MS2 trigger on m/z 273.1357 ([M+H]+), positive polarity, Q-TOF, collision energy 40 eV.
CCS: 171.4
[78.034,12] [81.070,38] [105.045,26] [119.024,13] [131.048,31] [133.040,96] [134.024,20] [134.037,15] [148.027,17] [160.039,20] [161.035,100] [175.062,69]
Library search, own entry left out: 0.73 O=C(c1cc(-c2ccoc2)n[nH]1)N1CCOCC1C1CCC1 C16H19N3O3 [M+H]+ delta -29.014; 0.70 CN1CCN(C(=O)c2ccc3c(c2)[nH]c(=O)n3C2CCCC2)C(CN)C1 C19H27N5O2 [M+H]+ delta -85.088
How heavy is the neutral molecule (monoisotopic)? 272.1273
State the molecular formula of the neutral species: C14H16N4O2
Structure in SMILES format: Cc1noc2ncc(-c3nnc(CCC(C)C)o3)cc12
